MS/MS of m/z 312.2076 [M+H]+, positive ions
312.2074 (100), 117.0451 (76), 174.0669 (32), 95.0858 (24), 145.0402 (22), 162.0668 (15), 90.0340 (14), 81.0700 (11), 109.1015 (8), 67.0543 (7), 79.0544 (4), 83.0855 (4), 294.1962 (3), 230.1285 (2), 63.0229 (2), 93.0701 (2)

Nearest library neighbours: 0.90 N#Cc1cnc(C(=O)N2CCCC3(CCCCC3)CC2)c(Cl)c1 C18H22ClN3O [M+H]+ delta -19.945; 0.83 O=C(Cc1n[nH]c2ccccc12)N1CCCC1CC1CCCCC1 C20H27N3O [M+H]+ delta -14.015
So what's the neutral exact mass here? 311.1998
Molecular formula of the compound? C19H25N3O
The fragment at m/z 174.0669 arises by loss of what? C10H18
Molecular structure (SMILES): C1CCCCC1CC1CCCN1C(=O)c1ccc(C#N)c(C)n1
Instrument: Bruker timsTOF Pro 2
CE: 20/40/60 eV combined
CCS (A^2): 182.7
